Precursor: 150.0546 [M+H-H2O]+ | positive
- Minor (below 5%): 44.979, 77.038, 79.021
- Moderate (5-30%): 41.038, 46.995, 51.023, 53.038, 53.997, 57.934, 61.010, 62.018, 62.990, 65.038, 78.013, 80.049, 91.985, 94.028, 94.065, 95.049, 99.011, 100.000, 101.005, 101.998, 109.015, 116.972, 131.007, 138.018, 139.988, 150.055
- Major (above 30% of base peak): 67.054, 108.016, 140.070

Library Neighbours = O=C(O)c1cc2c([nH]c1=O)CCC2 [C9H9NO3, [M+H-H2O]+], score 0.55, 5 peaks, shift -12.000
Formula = C8H9NO3
Fragments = 94.065 C6H8N+; 94.028 C5H4NO+; 80.049 C5H6N+
Groups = carboxylic acid; pyridine
Smiles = CCc1c[nH]c(=O)c(C(=O)O)c1
Instrument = Orbitrap ID-X
Collision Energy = merged NCE 20/30/60
